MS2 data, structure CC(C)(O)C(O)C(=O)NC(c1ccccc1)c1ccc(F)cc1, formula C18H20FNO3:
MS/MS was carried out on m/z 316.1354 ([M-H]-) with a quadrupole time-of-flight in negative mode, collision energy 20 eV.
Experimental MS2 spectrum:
{"ions": [[72.010, 6], [185.077, 100], [220.077, 4], [238.088, 14], [258.094, 19], [316.136, 30]]}
Ion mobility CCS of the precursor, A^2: 175.4
